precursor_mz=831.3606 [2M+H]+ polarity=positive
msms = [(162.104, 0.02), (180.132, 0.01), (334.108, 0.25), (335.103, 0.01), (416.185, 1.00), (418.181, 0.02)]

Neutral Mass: 415.1775
Formula: C21H26ClN5O2
Name: 5-chloro-6-(cyclohexyloxy)-N-[(4,5-dicyclopropyl-4H-1,2,4-triazol-3-yl)methyl]pyridine-3-carboxamide
Smiles: O=C(NCc1nnc(C2CC2)n1C1CC1)c1cnc(OC2CCCCC2)c(Cl)c1
Instrument: Bruker timsTOF Pro 2
Collision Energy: 40 eV
Ccs: 285.6
